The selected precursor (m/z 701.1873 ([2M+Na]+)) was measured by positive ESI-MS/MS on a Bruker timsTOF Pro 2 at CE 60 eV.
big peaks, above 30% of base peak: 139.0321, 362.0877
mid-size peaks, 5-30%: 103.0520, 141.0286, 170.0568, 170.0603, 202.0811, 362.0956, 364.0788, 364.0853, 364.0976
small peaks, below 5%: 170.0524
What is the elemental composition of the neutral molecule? C15H18ClN3O4. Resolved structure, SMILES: COCc1nn(CC(=O)N(C)C(C)c2ccc(Cl)cc2)c(=O)o1.
